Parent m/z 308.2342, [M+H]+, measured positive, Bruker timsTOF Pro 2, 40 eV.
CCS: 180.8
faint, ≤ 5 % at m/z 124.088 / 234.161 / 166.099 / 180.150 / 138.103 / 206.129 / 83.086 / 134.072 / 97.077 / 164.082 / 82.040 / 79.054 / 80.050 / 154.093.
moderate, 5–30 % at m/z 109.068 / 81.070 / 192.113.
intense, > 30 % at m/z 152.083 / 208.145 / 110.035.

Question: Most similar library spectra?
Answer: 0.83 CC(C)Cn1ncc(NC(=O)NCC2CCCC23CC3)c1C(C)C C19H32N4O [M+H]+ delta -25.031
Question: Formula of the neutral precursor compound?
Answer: C17H29N3O2
Question: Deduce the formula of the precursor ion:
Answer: C17H30N3O2+
Question: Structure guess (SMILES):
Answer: C(C)(C)Cn1ncc(NC(=O)C(C)(O)C2CCC2)c1C(C)C
